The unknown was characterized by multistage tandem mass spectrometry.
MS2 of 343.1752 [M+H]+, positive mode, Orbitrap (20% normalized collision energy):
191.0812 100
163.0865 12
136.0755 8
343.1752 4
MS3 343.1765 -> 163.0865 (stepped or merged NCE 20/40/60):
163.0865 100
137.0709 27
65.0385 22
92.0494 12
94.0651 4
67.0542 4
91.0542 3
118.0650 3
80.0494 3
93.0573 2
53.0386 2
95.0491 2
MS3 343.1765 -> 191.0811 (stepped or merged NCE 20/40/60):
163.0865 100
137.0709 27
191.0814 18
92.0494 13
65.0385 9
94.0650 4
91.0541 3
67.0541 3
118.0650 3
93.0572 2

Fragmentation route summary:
C18H23N4O3+ -(C9H12N2O2)-> C9H11N2O+
C18H23N4O3+ -(C8H12N2O)-> C10H11N2O2+
- What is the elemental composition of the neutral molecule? C18H22N4O3
- Suggested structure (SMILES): CCOc1ccc(CNC(=O)C(C)n2nc3c(cc2=O)CCC3)cn1
